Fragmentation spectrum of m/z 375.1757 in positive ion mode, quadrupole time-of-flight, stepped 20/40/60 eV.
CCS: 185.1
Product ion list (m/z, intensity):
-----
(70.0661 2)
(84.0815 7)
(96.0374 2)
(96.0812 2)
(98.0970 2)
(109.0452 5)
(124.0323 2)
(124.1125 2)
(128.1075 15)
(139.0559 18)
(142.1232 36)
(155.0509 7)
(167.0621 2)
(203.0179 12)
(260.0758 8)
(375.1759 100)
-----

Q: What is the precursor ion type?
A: [M+H]+
Q: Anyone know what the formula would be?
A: C17H27FN2O4S
Q: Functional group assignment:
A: methoxy, tertiary amine, sulfonamide, benzene ring, morpholine, aryl fluoride
Q: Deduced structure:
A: COc1ccc(S(=O)(=O)N(C)CCN2CC(C)OC(C)C2)c(C)c1F
